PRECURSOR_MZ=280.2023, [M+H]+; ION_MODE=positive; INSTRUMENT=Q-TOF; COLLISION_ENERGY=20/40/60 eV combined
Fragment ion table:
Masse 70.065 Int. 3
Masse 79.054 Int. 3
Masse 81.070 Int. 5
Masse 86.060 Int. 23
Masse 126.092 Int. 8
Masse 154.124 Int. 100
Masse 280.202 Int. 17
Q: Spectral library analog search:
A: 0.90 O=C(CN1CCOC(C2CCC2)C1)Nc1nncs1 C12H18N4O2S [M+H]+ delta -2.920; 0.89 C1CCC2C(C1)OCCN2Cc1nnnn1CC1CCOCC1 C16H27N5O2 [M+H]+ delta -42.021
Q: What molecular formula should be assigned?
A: C15H25N3O2
Q: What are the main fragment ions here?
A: 154.124 C9H16NO+, 126.092 C7H12NO+, 86.060 C4H8NO+
Q: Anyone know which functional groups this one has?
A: tertiary amine; morpholine
Q: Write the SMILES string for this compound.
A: CC(C)(C)c1nc(CN2CCOC(C3CCC3)C2)no1
